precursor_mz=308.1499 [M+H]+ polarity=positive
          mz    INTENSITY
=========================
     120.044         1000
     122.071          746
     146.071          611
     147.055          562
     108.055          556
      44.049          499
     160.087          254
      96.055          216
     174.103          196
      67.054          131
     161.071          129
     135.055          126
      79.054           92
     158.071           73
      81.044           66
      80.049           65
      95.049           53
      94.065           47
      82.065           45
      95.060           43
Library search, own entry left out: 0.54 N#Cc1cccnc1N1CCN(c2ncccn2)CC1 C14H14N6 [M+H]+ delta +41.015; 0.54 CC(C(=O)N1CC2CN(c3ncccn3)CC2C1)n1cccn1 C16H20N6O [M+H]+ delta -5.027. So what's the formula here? C17H17N5O. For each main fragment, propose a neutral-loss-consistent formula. 147.055 C8H7N2O+; 146.071 C8H8N3+; 122.071 C6H8N3+; 120.044 C7H6NO+; 108.055 C5H6N3+. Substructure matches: benzene ring, pyrrolidine, pyrimidine. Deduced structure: c1cnc(N2CC3CN(c4nc5ccccc5o4)CC3C2)nc1. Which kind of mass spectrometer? Orbitrap ID-X. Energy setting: NCE 60%.
